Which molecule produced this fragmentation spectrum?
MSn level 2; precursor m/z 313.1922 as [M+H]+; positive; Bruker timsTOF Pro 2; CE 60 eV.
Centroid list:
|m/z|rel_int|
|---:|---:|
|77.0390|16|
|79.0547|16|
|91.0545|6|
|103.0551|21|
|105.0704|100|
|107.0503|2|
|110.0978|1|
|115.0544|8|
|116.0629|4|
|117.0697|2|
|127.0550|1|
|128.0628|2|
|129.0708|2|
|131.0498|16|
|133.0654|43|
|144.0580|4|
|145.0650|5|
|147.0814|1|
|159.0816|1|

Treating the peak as [M+H]+ leaves a neutral of 313.1922 - 1.0073 = 312.1849 Da.
Filtering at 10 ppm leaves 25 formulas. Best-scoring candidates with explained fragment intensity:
C19H24N2O2 +3.7 ppm, 99%
C14H25ClN6 +6.4 ppm, 92%
C12H21FN8O +8.6 ppm, 100%
Fragment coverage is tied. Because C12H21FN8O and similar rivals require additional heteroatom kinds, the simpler C19H24N2O2 is chosen (+3.7 ppm; RDBE 9).
Fragment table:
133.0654 C9H9O+, loss of C10H16N2O
131.0498 C9H7O+, loss of C10H18N2O
115.0544 C9H7+, loss of C10H18N2O2
105.0704 C8H9+, loss of C11H16N2O2
103.0551 C8H7+, loss of C11H18N2O2
79.0547 C6H7+, loss of C13H18N2O2
77.0390 C6H5+, loss of C13H20N2O2; phenyl
Bond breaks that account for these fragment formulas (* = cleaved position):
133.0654 *C1CCOc2ccccc21
131.0498 *C1CCOc2ccccc21
79.0547 *c1ccccc1*
77.0390 *c1ccccc1*
With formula C19H24N2O2, the structure that explains the spectrum is CC(C1CC1)N(CCC#N)C(=O)CC1CCOc2ccccc21.
